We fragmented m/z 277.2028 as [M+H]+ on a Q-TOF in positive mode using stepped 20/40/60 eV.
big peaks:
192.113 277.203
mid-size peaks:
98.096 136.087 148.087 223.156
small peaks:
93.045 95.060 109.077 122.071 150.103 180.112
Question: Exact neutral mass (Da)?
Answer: 276.1950
Question: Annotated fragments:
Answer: 223.156 C11H19N4O+, 192.113 C10H14N3O+, 148.087 C8H10N3+, 136.087 C7H10N3+, 98.096 C6H12N+
Question: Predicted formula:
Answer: C15H24N4O
Question: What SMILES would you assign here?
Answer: N(C)(CC1CC1)CC1CN(c2cc(C)ncn2)CCO1
